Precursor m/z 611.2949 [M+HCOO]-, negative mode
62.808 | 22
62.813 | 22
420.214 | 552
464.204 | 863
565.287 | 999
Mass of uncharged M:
566.2965
Possible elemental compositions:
C28H38N8O5 (+0.3 ppm), C23H46F3N2O8P (+4.1 ppm), C24H43F5N2O7 (-4.1 ppm); 167 CHNOPSFCl formulas within 5 ppm
Molecular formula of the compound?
C28H38N8O5
Identified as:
HDACs/mTOR Inhibitor 1
What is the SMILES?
CC1CN(C(=O)Nc2ccc(-c3nc(N4CCOCC4)c4cnn(CCCCCCC(=O)NO)c4n3)cc2)CCO1
MS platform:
Orbitrap ID-X
Which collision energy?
NCE 15%
